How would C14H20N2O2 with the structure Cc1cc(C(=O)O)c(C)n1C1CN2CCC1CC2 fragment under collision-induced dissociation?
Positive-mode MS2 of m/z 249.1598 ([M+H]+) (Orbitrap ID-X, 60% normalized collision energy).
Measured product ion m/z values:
Tall (> 30 %) | 82.0650 [C5H8N+] 108.0807 [C7H10N+] 152.0706 [C8H10NO2+]
Medium (5–30 %) | 56.0494 [C3H6N+] 81.0697 [C6H9+] 96.0807 [C6H10N+] 110.0964 [C7H12N+] 134.0600 [C8H8NO+]
